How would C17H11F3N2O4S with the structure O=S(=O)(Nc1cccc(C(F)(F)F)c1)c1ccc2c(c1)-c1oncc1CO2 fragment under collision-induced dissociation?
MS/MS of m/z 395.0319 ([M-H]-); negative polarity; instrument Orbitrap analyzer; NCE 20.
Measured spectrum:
171.0318/0.103 [C10H5NO2-] 172.0396/0.096 [C10H6NO2-] 342.0048/0.035 [C17H6F2NO3S-] 395.0311/1.000 [C17H10F3N2O4S-]
